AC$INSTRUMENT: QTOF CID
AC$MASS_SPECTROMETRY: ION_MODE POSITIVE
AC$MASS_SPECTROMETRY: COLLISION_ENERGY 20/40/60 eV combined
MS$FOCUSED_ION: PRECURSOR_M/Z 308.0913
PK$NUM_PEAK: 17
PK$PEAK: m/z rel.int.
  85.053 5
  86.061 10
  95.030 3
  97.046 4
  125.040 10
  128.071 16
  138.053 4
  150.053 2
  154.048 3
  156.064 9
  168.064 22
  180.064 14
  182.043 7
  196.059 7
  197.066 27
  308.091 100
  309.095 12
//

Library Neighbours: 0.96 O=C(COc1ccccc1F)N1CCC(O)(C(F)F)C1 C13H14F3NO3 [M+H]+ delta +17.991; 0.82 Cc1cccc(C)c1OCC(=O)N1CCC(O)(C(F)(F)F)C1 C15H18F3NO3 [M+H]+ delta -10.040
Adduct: [M+H]+
Candidate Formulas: C13H13F4NO3 (+2.8 ppm), C13H22ClNOS2 (+2.9 ppm), C12H22NO2PS2 (+3.5 ppm), C8H20ClFN3O4P (-7.7 ppm), C7H19Cl2N5O4 (+8.5 ppm); 56 CHNOPSFCl formulas within 10 ppm
Formula: C13H13F4NO3
Fragments: 197.066 C7H10F3NO2+, 180.064 C7H9F3NO+, 168.064 C6H9F3NO+, 128.071 C6H10NO2+, 125.040 C7H6FO+
Rdbe: 6
Smiles: O=C(COc1ccccc1F)N1CCC(O)(C(F)(F)F)C1
Name: 2-(2-fluorophenoxy)-1-[3-hydroxy-3-(trifluoromethyl)pyrrolidin-1-yl]ethan-1-one
